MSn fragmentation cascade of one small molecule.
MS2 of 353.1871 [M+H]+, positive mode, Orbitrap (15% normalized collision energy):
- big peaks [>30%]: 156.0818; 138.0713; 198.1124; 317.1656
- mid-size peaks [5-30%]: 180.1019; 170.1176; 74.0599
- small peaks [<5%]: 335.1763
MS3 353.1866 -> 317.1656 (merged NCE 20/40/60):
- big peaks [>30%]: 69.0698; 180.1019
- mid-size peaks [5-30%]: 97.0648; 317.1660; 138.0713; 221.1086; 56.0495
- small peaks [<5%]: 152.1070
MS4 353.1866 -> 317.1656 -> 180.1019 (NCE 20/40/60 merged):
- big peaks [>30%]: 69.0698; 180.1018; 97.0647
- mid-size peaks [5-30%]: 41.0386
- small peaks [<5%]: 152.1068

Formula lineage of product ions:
C18H26FN2O4+ -(H4O2)-> C18H22FN2O2+ -(C8H8FN)-> C10H14NO2+
1. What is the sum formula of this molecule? C18H25FN2O4
2. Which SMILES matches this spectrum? CC(O)C(NC(=O)C1CCCC1)C(=O)NCC(O)c1ccccc1F
